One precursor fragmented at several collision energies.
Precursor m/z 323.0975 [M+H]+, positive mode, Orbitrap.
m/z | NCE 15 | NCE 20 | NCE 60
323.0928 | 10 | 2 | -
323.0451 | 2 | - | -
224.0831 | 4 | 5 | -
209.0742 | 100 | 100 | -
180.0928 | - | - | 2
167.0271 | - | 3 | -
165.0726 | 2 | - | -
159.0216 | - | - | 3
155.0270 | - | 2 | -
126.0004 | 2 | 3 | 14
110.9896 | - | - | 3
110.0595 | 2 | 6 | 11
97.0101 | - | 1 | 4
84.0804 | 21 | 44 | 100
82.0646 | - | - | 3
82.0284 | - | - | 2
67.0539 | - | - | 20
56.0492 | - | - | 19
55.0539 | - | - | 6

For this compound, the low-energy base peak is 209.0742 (C10H13N2OS+) and the high-energy base peak is 84.0804 (C5H10N+).
1. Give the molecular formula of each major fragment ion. 209.0742 C10H13N2OS+; 126.0004 C5H4NOS+; 110.0595 C6H8NO+; 84.0804 C5H10N+; 67.0539 C5H7+; 56.0492 C3H6N+
2. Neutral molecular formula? C14H15FN4O2S
3. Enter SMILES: O=C(Nc1cccs1)N1CCCC(Oc2ncc(F)cn2)C1
